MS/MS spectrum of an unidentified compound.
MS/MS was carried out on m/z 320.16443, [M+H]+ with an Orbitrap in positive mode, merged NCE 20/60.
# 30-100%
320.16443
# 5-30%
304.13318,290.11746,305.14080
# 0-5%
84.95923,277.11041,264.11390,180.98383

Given [M+H]+, one obtains M = 320.16443 - 1.0073 = 319.1572 Da.
5 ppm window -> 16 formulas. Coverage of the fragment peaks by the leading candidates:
C21H21NO2 -0.2 ppm, 85%
C13H22F5NO2 +0.3 ppm, 85%
C12H23FN5O2P -0.6 ppm, 86%
C13H23ClFN5O -1.1 ppm, 86%
Tie-break: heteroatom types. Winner C21H21NO2 (-0.2 ppm, RDBE 12); runner-up C12H23FN5O2P needs more element kinds.
Which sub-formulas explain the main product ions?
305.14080 C20H19NO2+, loss of a methyl radical (CH3)
304.13318 C20H18NO2+, loss of CH4
290.11746 C19H16NO2+, loss of C2H6
Our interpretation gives Neosalvianen (C21H21NO2): Cc1nc2c(o1)c1c3c(ccc1c1occ(C)c21)C(C)(C)CCC3
What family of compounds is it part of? Benzenoids > Phenanthrenes and derivatives
What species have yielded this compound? Salvia yunnanensis, Salvia miltiorrhiza
